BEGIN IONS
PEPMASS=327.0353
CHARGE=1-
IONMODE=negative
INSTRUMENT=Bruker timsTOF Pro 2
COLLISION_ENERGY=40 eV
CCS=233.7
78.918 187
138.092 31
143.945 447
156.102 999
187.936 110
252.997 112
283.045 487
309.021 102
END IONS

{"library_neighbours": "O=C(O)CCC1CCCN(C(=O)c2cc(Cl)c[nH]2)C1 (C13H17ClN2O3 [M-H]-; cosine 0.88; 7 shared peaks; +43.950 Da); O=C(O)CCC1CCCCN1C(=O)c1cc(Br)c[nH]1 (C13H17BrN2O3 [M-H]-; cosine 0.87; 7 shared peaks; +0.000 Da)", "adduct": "[M-H]-", "formula": "C13H17BrN2O3", "fragments": "283.045 C12H16BrN2O-, 156.102 C8H14NO2-, 143.945 C4H3BrN-", "rdbe": "6", "smiles": "O=C(O)CCC1CCCN(C(=O)c2cc(Br)c[nH]2)C1"}
